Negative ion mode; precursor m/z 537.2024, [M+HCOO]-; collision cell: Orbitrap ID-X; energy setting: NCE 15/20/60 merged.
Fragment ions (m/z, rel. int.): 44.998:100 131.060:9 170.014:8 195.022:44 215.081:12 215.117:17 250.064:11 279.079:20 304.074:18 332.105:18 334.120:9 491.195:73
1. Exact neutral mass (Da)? 492.2043
2. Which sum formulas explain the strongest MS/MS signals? 491.195 C23H31N4O6S-
3. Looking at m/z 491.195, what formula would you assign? C23H31N4O6S-
4. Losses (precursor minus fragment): CH2O2 (formic acid from the adduct) to 491.195
5. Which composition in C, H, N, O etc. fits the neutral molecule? C23H32N4O6S
6. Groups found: amide, lactam, aniline nitrogen, sulfonamide, benzene ring, piperidine, pyrrolidine
7. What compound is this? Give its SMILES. O1CCOCC1CNC(=O)CN1C(=O)C2CCCCN2c2ccc(S(=O)(=O)N3CCCC3)cc21
